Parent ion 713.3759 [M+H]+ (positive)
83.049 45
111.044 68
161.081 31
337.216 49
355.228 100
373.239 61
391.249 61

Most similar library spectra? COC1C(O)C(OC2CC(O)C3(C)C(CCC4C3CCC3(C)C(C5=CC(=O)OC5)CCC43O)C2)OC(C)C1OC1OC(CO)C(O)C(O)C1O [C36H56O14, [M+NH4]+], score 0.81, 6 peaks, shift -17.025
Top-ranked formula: C36H56O14
Give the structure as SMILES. COC1C(O)C(C)OC(OC2C(CO)OC(OC3CC(O)C4(C)C(CCC5C4CCC4(C)C(C6=CC(=O)OC6)CCC54O)C3)C(O)C2O)C1O
MS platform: Orbitrap ID-X
CE: NCE 20
